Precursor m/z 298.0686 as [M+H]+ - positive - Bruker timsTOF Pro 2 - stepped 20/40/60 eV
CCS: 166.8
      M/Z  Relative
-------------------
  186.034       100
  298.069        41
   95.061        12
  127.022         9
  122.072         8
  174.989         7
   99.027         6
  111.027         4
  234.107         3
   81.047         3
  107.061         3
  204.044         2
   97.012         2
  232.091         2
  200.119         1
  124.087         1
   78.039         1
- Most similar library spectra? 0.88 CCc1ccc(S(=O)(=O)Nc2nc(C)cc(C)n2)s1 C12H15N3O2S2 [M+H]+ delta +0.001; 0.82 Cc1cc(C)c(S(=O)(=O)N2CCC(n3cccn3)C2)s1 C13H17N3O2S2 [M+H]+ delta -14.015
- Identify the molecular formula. C12H15N3O2S2
- What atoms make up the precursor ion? C12H16N3O2S2+
- Assigned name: N-(4,6-dimethylpyrimidin-2-yl)-4,5-dimethylthiophene-2-sulfonamide
- Propose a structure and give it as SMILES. Cc1cc(C)nc(NS(=O)(=O)c2cc(C)c(C)s2)n1
